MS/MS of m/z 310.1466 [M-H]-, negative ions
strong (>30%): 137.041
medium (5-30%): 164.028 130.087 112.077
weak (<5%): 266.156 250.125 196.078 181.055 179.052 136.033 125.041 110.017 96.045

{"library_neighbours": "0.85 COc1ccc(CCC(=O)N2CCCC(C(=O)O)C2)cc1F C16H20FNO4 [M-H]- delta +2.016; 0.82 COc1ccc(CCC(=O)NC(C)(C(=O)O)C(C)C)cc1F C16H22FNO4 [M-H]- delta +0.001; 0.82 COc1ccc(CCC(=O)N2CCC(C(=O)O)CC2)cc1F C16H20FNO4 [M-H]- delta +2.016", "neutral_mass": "311.1533", "formula": "C16H22FNO4", "precursor_ion": "C16H21FNO4-", "smiles": "COc1ccc(CCC(=O)NC(C)(C)CCC(=O)O)cc1F", "instrument": "Bruker timsTOF Pro 2", "collision_energy": "40 eV", "ccs": "169.7"}
